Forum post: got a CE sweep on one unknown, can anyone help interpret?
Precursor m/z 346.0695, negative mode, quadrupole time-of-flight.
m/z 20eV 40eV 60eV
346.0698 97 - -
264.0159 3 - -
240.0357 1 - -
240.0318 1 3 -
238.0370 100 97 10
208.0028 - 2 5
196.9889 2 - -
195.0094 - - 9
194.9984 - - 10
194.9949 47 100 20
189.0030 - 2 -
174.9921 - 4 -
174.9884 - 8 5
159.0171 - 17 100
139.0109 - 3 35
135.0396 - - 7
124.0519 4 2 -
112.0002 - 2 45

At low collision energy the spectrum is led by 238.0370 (C8H8ClF3N3-); at high energy, 159.0171 (C6H2F3N2-) takes over.
ADDUCT: [M-H]-
FORMULA: C13H13ClF3N5O
SMILES: O=C(Cn1cccn1)NCCNc1ncc(C(F)(F)F)cc1Cl
NAME: N-(2-{[3-chloro-5-(trifluoromethyl)pyridin-2-yl]amino}ethyl)-2-(1H-pyrazol-1-yl)acetamide
